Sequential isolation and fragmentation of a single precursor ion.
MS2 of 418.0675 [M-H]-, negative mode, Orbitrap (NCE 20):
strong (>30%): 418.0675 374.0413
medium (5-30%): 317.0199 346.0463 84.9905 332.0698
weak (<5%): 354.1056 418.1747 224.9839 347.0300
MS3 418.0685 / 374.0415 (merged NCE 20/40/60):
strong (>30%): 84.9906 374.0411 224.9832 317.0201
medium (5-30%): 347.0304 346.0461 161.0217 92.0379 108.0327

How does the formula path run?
C16H15F3N3O5S-, minus C2H4O gives C14H11F3N3O4S-
formula: C16H16F3N3O5S
smiles: CC(O)CNC(=O)c1ncc(S(=O)(=O)c2ccc(OC(F)(F)F)cc2)cc1N
